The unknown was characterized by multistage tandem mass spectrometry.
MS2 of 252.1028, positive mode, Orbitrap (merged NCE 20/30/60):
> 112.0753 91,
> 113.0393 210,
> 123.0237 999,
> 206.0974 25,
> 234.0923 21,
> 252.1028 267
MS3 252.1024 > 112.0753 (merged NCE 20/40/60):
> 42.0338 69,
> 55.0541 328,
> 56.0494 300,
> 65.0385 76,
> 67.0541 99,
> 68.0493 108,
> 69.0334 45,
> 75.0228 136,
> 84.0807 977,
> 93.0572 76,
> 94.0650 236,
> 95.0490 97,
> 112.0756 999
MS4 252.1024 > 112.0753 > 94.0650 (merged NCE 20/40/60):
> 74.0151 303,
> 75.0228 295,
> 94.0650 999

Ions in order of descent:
C13H15FNO3+ -(C7H5FO2)-> C6H10NO+ -(H2O)-> C6H8N+
{"adduct": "[M+H]+", "formula": "C13H14FNO3", "smiles": "O=C(O)C1CCN(C(=O)c2ccc(F)cc2)CC1"}
